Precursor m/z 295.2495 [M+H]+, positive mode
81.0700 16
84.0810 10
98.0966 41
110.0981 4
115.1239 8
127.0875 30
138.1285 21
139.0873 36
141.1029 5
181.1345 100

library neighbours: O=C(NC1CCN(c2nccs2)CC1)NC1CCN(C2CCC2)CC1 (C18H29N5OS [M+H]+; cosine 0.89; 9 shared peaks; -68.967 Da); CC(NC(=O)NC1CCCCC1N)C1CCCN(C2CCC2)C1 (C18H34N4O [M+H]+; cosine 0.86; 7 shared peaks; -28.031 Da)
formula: C16H30N4O
fragments: 181.1345 C10H17N2O+, 139.0873 C7H11N2O+, 138.1285 C9H16N+, 127.0875 C6H11N2O+, 115.1239 C6H15N2+, 98.0966 C6H12N+, 84.0810 C5H10N+, 81.0700 C6H9+
name: rac-3-[(1R,2R)-2-aminocyclohexyl]-1-[1-(cyclopropylmethyl)piperidin-4-yl]urea
smiles: NC1CCCCC1NC(=O)NC1CCN(CC2CC2)CC1
instrument: Bruker timsTOF Pro 2
collision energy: 40 eV
ccs: 175.4
